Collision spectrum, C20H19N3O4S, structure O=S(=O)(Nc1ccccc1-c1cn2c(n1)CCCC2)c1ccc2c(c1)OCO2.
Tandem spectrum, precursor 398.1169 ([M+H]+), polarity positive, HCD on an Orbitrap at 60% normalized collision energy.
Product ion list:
213.1261  100
212.1183  26 C13H14N3+
197.1074  16 C13H13N2+
132.0679  13
145.0758  8
172.0866  3 C10H10N3+
198.1029  3 C12H12N3+
131.0601  3
